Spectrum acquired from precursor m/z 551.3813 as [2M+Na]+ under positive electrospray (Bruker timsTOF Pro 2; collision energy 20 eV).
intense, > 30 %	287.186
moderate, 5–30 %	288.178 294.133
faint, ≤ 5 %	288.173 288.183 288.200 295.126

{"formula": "C14H24N4O"}
